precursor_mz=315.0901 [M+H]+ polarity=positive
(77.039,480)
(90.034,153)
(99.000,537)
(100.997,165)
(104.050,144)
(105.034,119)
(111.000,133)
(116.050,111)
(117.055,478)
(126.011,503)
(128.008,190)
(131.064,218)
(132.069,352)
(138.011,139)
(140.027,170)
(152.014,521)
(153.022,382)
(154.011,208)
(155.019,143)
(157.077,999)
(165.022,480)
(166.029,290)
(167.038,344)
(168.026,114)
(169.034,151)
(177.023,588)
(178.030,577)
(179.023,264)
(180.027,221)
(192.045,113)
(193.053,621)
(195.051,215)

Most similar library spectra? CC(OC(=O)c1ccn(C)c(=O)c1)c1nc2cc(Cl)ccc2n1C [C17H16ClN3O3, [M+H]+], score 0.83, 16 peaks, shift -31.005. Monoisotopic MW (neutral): 314.0822. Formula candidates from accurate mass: C17H15ClN2O2 (+2.0 ppm), C11H17ClF2N2O4 (-5.3 ppm), C12H21ClFO4P (-6.9 ppm), C18H10N4O2 (+7.8 ppm); 63 CHNOPSFCl formulas within 10 ppm. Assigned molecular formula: C17H15ClN2O2. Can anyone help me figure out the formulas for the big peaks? 193.053 C10H10ClN2+, 177.023 C9H6ClN2+, 165.022 C8H6ClN2+, 157.077 C10H9N2+, 77.039 C6H5+. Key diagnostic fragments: 105.034 = benzoyl; 77.039 = phenyl. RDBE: 11. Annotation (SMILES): CC(OC(=O)c1ccccc1)c1nc2cc(Cl)ccc2n1C. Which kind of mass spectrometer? Bruker timsTOF Pro 2. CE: 60 eV. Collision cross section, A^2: 174.5.
